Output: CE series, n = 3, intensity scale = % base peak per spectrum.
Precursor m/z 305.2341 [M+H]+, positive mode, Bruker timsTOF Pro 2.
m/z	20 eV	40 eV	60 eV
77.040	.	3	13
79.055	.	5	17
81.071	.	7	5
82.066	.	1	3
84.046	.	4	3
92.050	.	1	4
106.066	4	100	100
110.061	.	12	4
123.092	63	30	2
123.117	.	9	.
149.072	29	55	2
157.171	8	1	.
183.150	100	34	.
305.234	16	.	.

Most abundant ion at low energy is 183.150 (C10H19N2O+); at high energy it is 106.066 (C7H8N+).
FRAGMENTS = 183.150 C10H19N2O+; 149.072 C8H9N2O+; 123.092 C7H11N2+; 110.061 C6H8NO+; 106.066 C7H8N+; 79.055 C6H7+; 77.040 C6H5+
FORMULA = C17H28N4O
SMILES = Cc1cccnc1CNC(=O)NC1CC(C)(C)NC(C)(C)C1
